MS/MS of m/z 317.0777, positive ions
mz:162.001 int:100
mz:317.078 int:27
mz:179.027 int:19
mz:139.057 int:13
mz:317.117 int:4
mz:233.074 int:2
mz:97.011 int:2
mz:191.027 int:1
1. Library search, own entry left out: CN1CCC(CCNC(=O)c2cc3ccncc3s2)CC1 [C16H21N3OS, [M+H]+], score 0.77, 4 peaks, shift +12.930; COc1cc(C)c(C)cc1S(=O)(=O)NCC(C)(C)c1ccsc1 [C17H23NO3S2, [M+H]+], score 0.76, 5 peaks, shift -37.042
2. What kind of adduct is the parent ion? [M+H]+
3. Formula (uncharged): C16H16N2OS2
4. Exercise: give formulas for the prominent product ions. 179.027 C8H7N2OS+; 162.001 C8H4NOS+; 139.057 C8H11S+
5. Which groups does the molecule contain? amide, benzene ring, thiophene, thiazole
6. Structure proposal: CC(C)(CNC(=O)c1ccc2ncsc2c1)c1ccsc1
7. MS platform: Orbitrap ID-X
8. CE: NCE 20
